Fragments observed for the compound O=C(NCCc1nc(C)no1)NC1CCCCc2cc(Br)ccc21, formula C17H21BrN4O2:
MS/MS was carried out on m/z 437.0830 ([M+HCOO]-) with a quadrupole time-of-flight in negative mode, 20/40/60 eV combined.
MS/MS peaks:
264.003, 2 | 281.030, 100 | 293.031, 23 | 391.078, 7 | 437.082, 12
